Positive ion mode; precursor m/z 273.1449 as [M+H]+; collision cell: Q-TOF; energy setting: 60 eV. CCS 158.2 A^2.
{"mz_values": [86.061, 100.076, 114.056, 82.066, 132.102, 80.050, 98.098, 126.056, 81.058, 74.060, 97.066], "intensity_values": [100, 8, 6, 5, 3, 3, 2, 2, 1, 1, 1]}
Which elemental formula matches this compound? C12H20N2O5. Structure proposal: COC1CC(CO)N(C(=O)CN2CCOCC2=O)C1.
